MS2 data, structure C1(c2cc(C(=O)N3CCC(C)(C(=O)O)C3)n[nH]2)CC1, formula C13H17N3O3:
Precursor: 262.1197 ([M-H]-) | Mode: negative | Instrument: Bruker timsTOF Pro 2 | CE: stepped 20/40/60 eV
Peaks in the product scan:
107.061 13; 150.067 28; 218.129 100; 232.109 5; 262.120 95
Ion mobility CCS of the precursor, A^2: 165.5
